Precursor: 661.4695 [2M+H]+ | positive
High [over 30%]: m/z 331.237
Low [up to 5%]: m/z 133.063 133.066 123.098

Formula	C20H30N2O2
Fragments	331.237 C20H31N2O2+
Groups	amide; tertiary amine; benzene ring; piperidine; morpholine
Smiles	Cc1cccc(C(=O)N2CCC(CCN3CCOCC3)CC2)c1C
Instrument	Bruker timsTOF Pro 2
Collision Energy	40 eV
Ccs	268.0
